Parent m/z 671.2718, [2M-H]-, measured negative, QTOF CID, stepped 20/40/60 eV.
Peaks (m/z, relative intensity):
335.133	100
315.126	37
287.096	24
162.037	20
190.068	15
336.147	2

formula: C16H18F2N4O2
precursor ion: C32H35F4N8O4-
fragments: 315.126 C16H16FN4O2-, 190.068 C11H9FNO-
groups: amide; benzene ring; aryl fluoride
smiles: C(CCNC(=O)C1(c2ccc(F)cc2F)CCC1)c1nc(=O)[nH][nH]1
